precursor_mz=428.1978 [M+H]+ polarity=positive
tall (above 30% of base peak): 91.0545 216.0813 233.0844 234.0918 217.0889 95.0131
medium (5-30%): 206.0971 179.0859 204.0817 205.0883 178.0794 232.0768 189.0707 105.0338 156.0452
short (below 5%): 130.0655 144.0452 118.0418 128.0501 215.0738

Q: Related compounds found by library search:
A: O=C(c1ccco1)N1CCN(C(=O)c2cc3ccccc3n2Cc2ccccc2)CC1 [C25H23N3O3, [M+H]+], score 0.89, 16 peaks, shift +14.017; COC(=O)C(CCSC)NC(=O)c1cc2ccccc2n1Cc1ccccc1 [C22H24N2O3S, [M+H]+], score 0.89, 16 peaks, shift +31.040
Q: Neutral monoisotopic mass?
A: 427.1896
Q: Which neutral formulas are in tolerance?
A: C19H25N9OS (+0.6 ppm), C16H26FN9O2S (-2.1 ppm), C26H25N3O3 (+2.2 ppm), C23H35Cl2NS (+8.9 ppm); 127 CHNOPSFCl formulas within 10 ppm
Q: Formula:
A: C26H25N3O3
Q: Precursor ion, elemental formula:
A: C26H26N3O3+
Q: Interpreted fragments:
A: 234.0918 C16H12NO+; 233.0844 C16H11NO+; 217.0889 C16H11N+; 216.0813 C16H10N+; 206.0971 C15H12N+; 204.0817 C15H10N+; 95.0131 C5H3O2+; 91.0545 C7H7+
Q: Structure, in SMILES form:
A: O=C(NC1CCN(C(=O)c2ccco2)CC1)c1cc2ccccc2n1Cc1ccccc1
Q: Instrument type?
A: Bruker timsTOF Pro 2
Q: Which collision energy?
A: 60 eV
Q: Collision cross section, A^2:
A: 198.7
